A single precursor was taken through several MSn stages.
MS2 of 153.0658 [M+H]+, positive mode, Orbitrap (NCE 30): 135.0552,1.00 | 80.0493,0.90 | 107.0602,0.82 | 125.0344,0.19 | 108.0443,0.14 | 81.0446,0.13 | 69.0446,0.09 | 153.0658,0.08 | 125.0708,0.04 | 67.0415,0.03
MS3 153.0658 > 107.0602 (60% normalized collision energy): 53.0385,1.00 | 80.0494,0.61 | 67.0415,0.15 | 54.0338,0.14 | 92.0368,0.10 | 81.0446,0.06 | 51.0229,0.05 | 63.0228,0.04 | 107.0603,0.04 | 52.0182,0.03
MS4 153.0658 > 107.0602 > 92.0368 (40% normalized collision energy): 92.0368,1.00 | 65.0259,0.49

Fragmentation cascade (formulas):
C7H9N2O2+ -(CH2O2)-> C6H7N2+ -(CH3)-> C5H4N2+
1. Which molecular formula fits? C7H8N2O2
2. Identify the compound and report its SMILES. O=C(O)c1cn[nH]c1C1CC1
